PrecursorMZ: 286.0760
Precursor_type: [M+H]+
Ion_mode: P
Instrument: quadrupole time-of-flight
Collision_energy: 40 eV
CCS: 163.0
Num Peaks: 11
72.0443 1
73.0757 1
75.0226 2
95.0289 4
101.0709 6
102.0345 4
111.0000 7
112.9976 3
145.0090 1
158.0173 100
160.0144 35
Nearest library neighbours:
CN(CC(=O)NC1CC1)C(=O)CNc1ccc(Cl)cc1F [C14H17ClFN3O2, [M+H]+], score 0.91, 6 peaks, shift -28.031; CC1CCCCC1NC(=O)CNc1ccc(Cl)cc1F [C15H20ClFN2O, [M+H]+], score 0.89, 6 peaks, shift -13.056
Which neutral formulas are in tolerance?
C12H13ClFN3O2 (+2.4 ppm), C8H6F3N9 (-3.9 ppm), C12H16ClN3OS (-5.4 ppm), C10H17F2NO2S2 (+6.5 ppm); 34 CHNOPSFCl formulas within 10 ppm
Predicted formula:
C12H13ClFN3O2
Assign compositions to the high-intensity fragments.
158.0173 C7H6ClFN+; 111.0000 C6H4Cl+; 101.0709 C4H9N2O+; 95.0289 C6H4F+
Predicted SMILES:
O=C1CN(C(=O)CNc2c(F)cccc2Cl)CCN1
